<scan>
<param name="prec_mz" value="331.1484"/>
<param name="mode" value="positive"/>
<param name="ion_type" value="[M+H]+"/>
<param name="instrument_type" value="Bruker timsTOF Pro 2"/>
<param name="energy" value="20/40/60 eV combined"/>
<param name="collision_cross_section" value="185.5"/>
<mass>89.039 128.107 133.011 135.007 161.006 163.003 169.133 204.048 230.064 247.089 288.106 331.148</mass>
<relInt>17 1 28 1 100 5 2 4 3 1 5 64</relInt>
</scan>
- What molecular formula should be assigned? C18H22N2O2S
- What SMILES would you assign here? O=C(c1cc2ccccc2s1)N1CCN(CC2CCCO2)CC1
